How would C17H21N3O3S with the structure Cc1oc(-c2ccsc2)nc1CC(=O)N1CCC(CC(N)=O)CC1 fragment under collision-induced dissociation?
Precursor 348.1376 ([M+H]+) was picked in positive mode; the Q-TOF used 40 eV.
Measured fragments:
"mz","rel. int.","Ion"
"348.139","6","C17H22N3O3S+"
"239.140","9",""
"206.028","27","C10H8NO2S+"
"180.030","6",""
"178.033","100","C9H8NOS+"
"169.097","15","C8H13N2O2+"
"152.071","18","C8H10NO2+"
"143.118","24","C7H15N2O+"
"126.092","94","C7H12NO+"
"124.076","6","C7H10NO+"
"110.990","20",""
"110.006","17",""
"109.065","8","C7H9O+"
"84.081","5","C5H10N+"
"83.049","8","C5H7O+"
"82.065","43","C5H8N+"
CCS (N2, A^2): 181.8
